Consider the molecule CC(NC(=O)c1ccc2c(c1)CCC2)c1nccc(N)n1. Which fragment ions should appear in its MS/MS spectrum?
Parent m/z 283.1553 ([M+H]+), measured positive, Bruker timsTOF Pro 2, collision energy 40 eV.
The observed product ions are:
mass | Relative intensity | Annotation
:-: | :-: | :-:
145.066 | 100 | C10H9O+
117.071 | 37 | C9H9+
115.055 | 18 | C9H7+
122.072 | 7 | C6H8N3+
91.055 | 6 | C7H7+
CCS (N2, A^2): 173.8
